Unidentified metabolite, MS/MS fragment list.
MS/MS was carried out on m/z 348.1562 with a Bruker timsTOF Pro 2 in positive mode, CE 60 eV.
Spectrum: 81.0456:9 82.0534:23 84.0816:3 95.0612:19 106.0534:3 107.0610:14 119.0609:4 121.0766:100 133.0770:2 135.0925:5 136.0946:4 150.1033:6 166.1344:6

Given [M+H]+, one obtains M = 348.1562 - 1.0073 = 347.1489 Da.
Within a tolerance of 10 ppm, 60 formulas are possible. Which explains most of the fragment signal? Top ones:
C10H21N9O3S +0.3 ppm, 100%
C18H17N7O -1.5 ppm, 100%
C13H17F4N7 +2.2 ppm, 100%
C15H23F2N3O2S +2.9 ppm, 100%
C12H22ClN7O3 +4.8 ppm, 100%
Fragment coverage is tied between C15H23F2N3O2S and C18H17N7O; the assignment is C15H23F2N3O2S (+2.9 ppm, RDBE 5).
Key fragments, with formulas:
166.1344 C9H16N3+, loss of C6H8F2O2S
121.0766 C7H9N2+, loss of C8H15F2NO2S
119.0609 C7H7N2+, loss of C8H17F2NO2S
82.0534 C4H6N2+, loss of C11H18F2NO2S
Substructures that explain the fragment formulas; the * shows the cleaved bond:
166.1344 *N(C)CC1CCc2nccn2C1
121.0766 *C1CCc2nccn2C1
119.0609 *C1CCc2nccn2C1
The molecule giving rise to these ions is O=S(=O)(CC1C(C)(C)C1(F)F)N(C)CC1CCc2nccn2C1 (C15H23F2N3O2S).
